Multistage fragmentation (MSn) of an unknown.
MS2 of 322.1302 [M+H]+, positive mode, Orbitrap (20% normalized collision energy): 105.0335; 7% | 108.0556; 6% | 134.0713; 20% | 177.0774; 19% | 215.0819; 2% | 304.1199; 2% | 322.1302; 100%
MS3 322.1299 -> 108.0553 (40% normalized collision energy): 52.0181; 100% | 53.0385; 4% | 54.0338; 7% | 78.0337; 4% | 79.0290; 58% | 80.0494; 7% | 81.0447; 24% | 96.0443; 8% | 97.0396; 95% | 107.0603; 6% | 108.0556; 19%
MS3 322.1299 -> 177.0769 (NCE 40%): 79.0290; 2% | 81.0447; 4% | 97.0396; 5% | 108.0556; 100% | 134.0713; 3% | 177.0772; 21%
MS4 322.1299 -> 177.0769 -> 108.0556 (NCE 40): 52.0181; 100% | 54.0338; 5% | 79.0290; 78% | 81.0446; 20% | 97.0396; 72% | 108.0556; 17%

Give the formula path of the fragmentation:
C17H16N5O2+ -(C12H10N2O2)-> C5H6N3+
C17H16N5O2+ -(C9H7NO)-> C8H9N4O+ -(C3H3NO)-> C5H6N3+
FORMULA	C17H15N5O2
SMILES	O=C(NC1CN(c2cnccn2)C1)c1cc(-c2ccccc2)on1
